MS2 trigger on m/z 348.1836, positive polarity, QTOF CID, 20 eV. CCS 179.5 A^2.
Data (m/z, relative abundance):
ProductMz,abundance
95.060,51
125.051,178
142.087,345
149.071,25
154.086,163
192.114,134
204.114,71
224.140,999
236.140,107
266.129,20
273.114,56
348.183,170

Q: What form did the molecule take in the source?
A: [M+H]+
Q: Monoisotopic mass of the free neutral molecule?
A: 347.1758
Q: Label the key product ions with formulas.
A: 224.140 C11H18N3O2+; 192.114 C10H14N3O+; 154.086 C8H12NO2+; 142.087 C7H12NO2+; 125.051 C6H6FN2+
Q: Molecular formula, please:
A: C17H22FN5O2
Q: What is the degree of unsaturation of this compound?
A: 9
Q: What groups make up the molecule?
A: lactam, methoxy, pyridine, pyrazole, aryl fluoride
Q: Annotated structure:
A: c1nn(C)cc1C1C(CNc2ccc(F)cn2)CC(=O)N1CCOC
